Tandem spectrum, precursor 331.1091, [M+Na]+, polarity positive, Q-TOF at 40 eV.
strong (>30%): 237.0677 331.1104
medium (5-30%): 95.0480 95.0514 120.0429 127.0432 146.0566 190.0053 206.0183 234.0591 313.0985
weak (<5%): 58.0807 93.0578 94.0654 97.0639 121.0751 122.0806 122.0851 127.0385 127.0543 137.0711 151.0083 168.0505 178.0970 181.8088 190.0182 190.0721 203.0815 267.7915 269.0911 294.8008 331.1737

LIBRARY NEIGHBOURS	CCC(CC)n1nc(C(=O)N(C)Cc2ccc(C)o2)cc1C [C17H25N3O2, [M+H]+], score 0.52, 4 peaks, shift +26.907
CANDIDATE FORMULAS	C15H20N2O3S (+1.3 ppm), C15H18ClFN4 (-1.7 ppm), C7H19ClF2N6O3 (+7.6 ppm); 42 CHNOPSFCl formulas within 10 ppm
FORMULA	C15H20N2O3S
PRECURSOR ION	C15H20N2NaO3S+
FRAGMENTS	313.0985 C15H18N2NaO2S+, 237.0677 C9H14N2NaO2S+, 234.0591 C12H12NO2S+, 203.0815 C11H11N2O2+, 151.0083 C7H5NOS+, 146.0566 C7H9NNaO+, 120.0429 C5H7NNaO+, 95.0480 C6H7O+
NEUTRAL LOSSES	H2O (water) to 313.0985
GROUPS	amide; lactam; thioether; furan
SMILES	Cc1ccc(CN(C)C(=O)C2CSC3(C)CCC(=O)N23)o1
